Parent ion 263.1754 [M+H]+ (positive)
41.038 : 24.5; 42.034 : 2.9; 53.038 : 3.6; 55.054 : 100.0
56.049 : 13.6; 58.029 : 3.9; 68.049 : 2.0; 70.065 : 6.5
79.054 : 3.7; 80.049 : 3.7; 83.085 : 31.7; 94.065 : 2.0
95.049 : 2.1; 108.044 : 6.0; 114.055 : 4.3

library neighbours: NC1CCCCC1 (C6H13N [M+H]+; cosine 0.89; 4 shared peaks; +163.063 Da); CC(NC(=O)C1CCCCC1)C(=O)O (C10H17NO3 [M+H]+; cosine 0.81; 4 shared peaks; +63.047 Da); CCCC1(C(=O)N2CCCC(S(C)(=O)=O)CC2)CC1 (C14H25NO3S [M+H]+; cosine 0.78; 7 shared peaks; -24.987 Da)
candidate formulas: C15H22N2O2 (0.0 ppm), C8H22N8S (-2.6 ppm), C10H23ClN6 (+3.2 ppm), C12H23FN2O3 (-4.4 ppm)
formula: C15H22N2O2
fragments: 108.044 C6H6NO+, 83.085 C6H11+, 79.054 C6H7+, 70.065 C4H8N+, 58.029 C2H4NO+, 56.049 C3H6N+, 55.054 C4H7+, 41.038 C3H5+
smiles: CN(CC1CCCC1)C(=O)Cc1cc(C2CC2)no1
instrument: Orbitrap ID-X
collision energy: NCE 60%
